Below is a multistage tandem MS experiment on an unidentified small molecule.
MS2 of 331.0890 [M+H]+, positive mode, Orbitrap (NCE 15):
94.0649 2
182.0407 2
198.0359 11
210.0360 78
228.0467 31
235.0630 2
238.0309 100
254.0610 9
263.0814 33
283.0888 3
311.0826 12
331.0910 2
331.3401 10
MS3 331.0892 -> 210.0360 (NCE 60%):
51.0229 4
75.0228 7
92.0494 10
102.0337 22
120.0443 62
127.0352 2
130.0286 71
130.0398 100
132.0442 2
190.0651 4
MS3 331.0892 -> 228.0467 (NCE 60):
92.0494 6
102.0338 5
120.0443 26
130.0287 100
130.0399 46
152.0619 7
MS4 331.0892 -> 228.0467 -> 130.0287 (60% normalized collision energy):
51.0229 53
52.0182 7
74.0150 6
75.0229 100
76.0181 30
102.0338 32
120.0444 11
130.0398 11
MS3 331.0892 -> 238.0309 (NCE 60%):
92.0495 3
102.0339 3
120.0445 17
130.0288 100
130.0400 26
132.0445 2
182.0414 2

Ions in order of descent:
C17H13F2N2O3+ -(C7H7NO)-> C10H6F2NO2+
C17H13F2N2O3+ -(C6H7N)-> C11H6F2NO3+
Question: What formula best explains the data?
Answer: C17H12F2N2O3
Question: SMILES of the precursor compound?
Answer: O=C(CN1C(=O)c2ccccc2C(F)(F)C1=O)Nc1ccccc1
